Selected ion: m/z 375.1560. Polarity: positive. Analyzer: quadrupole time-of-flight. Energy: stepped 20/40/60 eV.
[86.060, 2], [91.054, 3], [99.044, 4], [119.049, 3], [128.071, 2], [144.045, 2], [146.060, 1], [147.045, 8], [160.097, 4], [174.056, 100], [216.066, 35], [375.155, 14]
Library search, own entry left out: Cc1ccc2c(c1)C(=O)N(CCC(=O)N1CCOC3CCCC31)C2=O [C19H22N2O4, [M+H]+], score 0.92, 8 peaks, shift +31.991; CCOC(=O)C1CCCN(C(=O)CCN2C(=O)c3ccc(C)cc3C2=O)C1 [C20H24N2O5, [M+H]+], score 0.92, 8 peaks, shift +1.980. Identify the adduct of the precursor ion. [M+H]+. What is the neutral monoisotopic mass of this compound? 374.1478. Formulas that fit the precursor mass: C12H28ClN4O5P (+0.4 ppm), C19H22N2O6 (+2.5 ppm), C18H31O2PS2 (-4.2 ppm), C18H17F3N6 (+5.5 ppm); 99 CHNOPSFCl formulas within 10 ppm. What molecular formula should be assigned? C19H22N2O6. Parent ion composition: C19H23N2O6+. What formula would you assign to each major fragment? 216.066 C12H10NO3+, 174.056 C10H8NO2+, 147.045 C9H7O2+. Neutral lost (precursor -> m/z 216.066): C7H13NO3. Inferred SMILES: COC(=O)CC1CN(C(=O)CCN2C(=O)c3ccc(C)cc3C2=O)CCO1. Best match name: methyl 2-{4-[3-(5-methyl-1,3-dioxo-2,3-dihydro-1H-isoindol-2-yl)propanoyl]morpholin-2-yl}acetate.
